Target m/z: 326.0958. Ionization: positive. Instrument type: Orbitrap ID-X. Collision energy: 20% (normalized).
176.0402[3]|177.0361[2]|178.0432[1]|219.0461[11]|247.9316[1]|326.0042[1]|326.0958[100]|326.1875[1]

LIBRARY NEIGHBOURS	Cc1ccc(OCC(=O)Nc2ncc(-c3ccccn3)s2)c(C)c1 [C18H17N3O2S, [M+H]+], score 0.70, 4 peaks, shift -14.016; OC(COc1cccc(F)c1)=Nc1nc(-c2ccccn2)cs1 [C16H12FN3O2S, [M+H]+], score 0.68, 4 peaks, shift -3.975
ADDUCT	[M+H]+
CANDIDATE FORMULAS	C17H15N3O2S (+0.1 ppm), C11H14F3N3O5 (-0.1 ppm), C10H20F4NO2PS (-1.0 ppm), C15H17FNO4P (+1.8 ppm), C10H18ClFN5O2P (+4.5 ppm); 32 CHNOPSFCl formulas within 5 ppm
FORMULA	C17H15N3O2S
SMILES	Cc1ccccc1OCC(=O)Nc1nc(-c2ccncc2)cs1
